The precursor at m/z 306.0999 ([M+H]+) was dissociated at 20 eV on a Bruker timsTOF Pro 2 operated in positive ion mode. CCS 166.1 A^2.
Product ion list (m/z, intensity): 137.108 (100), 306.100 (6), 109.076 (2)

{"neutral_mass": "305.0922", "precursor_ion": "C11H15F3N5S+", "fragments": "137.108 C8H13N2+", "formula": "C11H14F3N5S", "rdbe": "6", "groups": "pyrazole; trifluoromethyl", "smiles": "FC(F)(F)c1nnc(NCc2c(C)nn(CC)c2C)s1"}
